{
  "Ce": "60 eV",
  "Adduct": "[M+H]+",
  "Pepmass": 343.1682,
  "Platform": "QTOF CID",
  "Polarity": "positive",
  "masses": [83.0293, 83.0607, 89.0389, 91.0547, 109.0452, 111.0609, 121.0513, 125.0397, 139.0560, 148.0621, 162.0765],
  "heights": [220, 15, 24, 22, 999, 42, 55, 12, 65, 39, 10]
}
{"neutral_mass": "342.1604", "precursor_ion": "C17H20FN6O+", "fragments": "139.0560 C8H8FO+, 109.0452 C7H6F+, 83.0293 C5H4F+", "diagnostic_ions": "109.0452 = fluorobenzyl, 91.0547 = benzyl/tropylium", "formula": "C17H19FN6O", "rdbe": "11", "groups": "methoxy, tertiary amine, aniline nitrogen, benzene ring, piperazine, aryl fluoride", "smiles": "COc1ccc(F)cc1CN1CCN(c2ccc3nncn3n2)CC1", "name": "1-[(5-fluoro-2-methoxyphenyl)methyl]-4-{[1,2,4]triazolo[4,3-b]pyridazin-6-yl}piperazine"}
